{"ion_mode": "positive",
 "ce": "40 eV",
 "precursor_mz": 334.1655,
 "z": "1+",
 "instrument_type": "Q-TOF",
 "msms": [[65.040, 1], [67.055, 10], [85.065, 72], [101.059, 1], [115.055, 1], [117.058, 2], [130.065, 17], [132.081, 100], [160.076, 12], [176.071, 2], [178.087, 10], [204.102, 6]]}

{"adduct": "[M+H]+", "formula": "C18H23NO5", "smiles": "CC(OCC1CCCO1)C(=O)N1CCc2ccccc2C1C(=O)O"}
